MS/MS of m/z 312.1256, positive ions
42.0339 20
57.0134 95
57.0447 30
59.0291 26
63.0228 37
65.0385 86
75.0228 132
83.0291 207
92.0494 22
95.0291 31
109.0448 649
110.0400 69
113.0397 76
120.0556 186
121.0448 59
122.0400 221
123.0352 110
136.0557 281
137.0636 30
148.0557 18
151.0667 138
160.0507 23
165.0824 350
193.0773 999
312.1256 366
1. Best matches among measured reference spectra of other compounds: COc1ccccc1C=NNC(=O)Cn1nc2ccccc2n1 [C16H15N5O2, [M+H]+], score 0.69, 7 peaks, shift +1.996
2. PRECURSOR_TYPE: [M+H]+
3. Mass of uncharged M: 311.1182
4. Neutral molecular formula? C16H14FN5O
5. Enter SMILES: CC(=NNC(=O)Cn1nc2ccccc2n1)c1ccc(F)cc1
6. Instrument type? Orbitrap ID-X, MSn scans merged into one pseudo-MS2
7. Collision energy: merged NCE 20/30/40/60
